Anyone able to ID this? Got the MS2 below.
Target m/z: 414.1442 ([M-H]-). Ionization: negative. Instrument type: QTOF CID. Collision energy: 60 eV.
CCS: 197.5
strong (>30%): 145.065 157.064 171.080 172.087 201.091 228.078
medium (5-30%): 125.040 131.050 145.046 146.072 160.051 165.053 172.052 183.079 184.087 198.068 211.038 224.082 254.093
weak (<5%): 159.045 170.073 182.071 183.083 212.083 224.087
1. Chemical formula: C22H20F3N3O2
2. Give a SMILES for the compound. O=C(Nc1ccc2[nH]c(C3CCCO3)nc2c1)C1CC1c1ccc(C(F)(F)F)cc1
3. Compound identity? N-[2-(oxolan-2-yl)-1H-1,3-benzodiazol-5-yl]-2-[4-(trifluoromethyl)phenyl]cyclopropane-1-carboxamide
